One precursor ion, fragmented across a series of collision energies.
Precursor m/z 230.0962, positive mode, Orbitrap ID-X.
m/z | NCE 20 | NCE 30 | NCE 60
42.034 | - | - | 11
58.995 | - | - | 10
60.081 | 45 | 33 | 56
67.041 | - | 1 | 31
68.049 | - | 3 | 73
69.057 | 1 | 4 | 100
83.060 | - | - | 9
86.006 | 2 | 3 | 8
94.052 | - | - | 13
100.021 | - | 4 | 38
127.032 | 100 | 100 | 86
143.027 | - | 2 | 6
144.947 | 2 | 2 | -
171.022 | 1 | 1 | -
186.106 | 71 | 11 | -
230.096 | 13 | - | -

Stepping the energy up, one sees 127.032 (C5H7N2S+) lose its lead to 69.057 (C4H7N+).
Ionized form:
[M]+
Proposed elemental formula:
C9H16N3O2S+
Which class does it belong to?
Amino acids, peptides, and analogues
Structure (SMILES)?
C[N+](C)(C)C(Cc1c[nH]c(=S)[nH]1)C(=O)O
Name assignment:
trimethyl-[(2S)-1-oxidanyl-1-oxidanylidene-3-(2-sulfanylidene-1,3-dihydroimidazol-4-yl)propan-2-yl]azanium
